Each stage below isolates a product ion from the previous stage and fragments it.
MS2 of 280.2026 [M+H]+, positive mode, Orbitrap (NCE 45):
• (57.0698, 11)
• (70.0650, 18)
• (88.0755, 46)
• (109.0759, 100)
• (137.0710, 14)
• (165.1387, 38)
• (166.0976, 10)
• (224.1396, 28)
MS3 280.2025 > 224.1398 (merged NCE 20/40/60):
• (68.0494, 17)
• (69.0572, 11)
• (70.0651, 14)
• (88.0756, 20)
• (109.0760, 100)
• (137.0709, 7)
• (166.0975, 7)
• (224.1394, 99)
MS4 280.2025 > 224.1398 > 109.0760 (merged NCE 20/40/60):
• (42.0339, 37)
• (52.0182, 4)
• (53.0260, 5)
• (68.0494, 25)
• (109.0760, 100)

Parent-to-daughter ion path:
C15H26N3O2+ -(C4H8)-> C11H18N3O2+ -(C5H9NO2)-> C6H9N2+
Formula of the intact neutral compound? C15H25N3O2. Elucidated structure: Cc1nn(CC(C)C)c(C)c1CC(=O)N1CC(C)(O)C1.
